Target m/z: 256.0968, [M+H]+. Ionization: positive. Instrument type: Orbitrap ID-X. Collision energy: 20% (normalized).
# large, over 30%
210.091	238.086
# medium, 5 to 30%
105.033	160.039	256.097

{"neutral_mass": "255.0895", "precursor_ion": "C15H14NO3+", "fragments": "238.086 C15H12NO2+, 210.091 C14H12NO+, 105.033 C7H5O+", "neutral_losses": "H2O (water) to 238.086, CH2O2 (formic acid (or H2O + CO)) to 210.091", "diagnostic_ions": "105.033 = benzoyl", "formula": "C15H13NO3", "class": "Benzophenones", "smiles": "c1ccccc1C(=O)c1cccc(CC(=O)O)c1N", "name": "Amfenac"}
